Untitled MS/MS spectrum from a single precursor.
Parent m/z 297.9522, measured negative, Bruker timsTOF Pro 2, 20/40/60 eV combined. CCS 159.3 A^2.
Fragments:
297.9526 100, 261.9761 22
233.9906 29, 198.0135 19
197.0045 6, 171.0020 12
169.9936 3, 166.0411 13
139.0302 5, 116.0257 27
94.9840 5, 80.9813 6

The [M-H]- assignment implies a neutral mass of 297.9522 + 1.0073 = 298.9595 Da.
Note: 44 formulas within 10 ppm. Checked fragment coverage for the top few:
C10H6ClN3O2S2 +1.6 ppm, 100%
C7H7ClFN3O3S2 -2.2 ppm, 100%
C9H8Cl2FNO3S +2.9 ppm, 88%
C8H11ClNO3PS2 -3.9 ppm, 100%
C12H7Cl2NO2S +6.8 ppm, 97%
Coverage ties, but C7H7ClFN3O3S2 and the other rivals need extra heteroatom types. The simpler C10H6ClN3O2S2 is right (+1.6 ppm; RDBE 9).
Annotated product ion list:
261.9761 C10H4N3O2S2-, loss of hydrogen chloride (ClH)
116.0257 C6H2N3-, loss of C4H3ClO2S2
80.9813 C4HS-, loss of C6H4ClN3O2S
Everything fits c1(Cl)ccc(S(=O)(=O)Nc2ncccc2C#N)s1, a C10H6ClN3O2S2 molecule.
